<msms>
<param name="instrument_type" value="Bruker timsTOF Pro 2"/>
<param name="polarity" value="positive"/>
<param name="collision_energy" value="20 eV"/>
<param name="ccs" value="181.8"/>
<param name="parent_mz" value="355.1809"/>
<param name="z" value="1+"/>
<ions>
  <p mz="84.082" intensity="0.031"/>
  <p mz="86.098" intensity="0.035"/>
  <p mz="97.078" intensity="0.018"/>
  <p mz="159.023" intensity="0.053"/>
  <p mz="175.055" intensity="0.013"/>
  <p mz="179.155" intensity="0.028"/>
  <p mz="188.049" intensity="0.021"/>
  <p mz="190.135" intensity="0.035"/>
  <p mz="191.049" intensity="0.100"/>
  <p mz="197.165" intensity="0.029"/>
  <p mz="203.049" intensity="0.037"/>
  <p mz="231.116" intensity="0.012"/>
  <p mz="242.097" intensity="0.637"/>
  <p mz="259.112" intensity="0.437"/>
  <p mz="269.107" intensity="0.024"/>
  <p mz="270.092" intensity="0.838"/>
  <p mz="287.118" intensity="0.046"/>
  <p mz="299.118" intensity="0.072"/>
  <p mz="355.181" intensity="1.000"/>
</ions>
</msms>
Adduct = [M+H]+
Neutral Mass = 354.1726
Precursor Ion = C16H27N4O3S+
Fragments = 299.118 C12H19N4O3S+; 287.118 C11H19N4O3S+; 270.092 C11H16N3O3S+; 259.112 C11H19N2O3S+; 242.097 C10H16N3O2S+
Diagnostic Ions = 84.082 = tetrahydropyridinium (piperidine type)
Formula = C16H26N4O3S
Rdbe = 6
Groups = amide, sulfonamide, piperidine, pyrazole
Smiles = CCC1CCN1C(=O)C1CCCN(S(=O)(=O)c2c(C)n[nH]c2C)C1
